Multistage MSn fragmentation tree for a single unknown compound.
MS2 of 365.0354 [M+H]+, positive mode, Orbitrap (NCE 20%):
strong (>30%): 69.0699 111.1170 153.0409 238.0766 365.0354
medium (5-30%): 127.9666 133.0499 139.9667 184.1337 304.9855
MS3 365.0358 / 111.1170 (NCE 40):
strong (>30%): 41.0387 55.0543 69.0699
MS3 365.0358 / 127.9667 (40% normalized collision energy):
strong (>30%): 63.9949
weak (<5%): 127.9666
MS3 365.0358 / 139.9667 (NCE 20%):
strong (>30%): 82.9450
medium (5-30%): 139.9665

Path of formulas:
C12H21Cl4N2O2+, minus C4H6Cl4N2O2 gives C8H15+
C12H21Cl4N2O2+, minus C10H17Cl2NO gives C2H4Cl2NO+
C12H21Cl4N2O2+, minus C9H17Cl2NO gives C3H4Cl2NO+
- Which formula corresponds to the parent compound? C12H20Cl4N2O2
- Structure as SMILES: O=C(NCCCCCCCCNC(=O)C(Cl)Cl)C(Cl)Cl
